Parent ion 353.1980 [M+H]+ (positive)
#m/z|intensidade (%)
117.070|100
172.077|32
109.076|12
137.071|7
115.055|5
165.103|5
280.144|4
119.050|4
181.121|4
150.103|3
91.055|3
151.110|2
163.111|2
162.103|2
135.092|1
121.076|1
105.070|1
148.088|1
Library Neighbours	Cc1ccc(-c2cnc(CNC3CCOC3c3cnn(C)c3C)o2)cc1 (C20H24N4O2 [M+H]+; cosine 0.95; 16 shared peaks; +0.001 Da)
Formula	C20H24N4O2
Precursor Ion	C20H25N4O2+
Smiles	Cc1ccc(-c2cnc(CNC3CCOC3c3cn(C)nc3C)o2)cc1
Name	(2R,3S)-2-(1,3-dimethyl-1H-pyrazol-4-yl)-N-{[5-(4-methylphenyl)-1,3-oxazol-2-yl]methyl}oxolan-3-amine
Instrument	Bruker timsTOF Pro 2
Collision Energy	40 eV
Ccs	190.7
